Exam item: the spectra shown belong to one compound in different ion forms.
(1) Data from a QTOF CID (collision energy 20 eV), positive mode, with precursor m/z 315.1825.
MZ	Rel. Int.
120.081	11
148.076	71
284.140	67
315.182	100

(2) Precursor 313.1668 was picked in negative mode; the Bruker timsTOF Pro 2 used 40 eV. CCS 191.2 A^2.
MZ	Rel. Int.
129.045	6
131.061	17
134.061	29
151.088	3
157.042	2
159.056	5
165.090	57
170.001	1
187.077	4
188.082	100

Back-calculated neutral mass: 314.1752 from 315.1825 as [M+H]+, 314.1741 from 313.1668 as [M-H]-.
Q: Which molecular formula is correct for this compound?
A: C17H22N4O2
Q: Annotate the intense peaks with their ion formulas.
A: from the [M-H]- precursor, 188.082 C10H10N3O-, 159.056 C9H7N2O-, 134.061 C8H8NO-, 131.061 C8H7N2-, 129.045 C8H5N2-
Q: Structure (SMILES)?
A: CNC(=O)c1ccc(CNc2nnc(CC3CCCC3)o2)cc1
